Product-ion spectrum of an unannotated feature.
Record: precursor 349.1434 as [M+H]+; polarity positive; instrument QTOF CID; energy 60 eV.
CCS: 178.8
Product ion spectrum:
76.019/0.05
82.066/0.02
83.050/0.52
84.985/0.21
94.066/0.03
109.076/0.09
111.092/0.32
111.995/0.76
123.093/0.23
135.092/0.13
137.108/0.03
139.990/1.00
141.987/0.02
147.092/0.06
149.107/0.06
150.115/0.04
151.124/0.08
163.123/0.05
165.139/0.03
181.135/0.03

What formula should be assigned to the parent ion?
C17H22ClN4O2+
Deduce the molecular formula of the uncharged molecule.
C17H21ClN4O2
Rings/DBs:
9
Compound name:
3-chloro-N-{[(2S,3R)-2-(1,3,5-trimethyl-1H-pyrazol-4-yl)oxolan-3-yl]methyl}pyridine-4-carboxamide
Write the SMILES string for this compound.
Cn1nc(C)c(C2OCCC2CNC(=O)c2ccncc2Cl)c1C
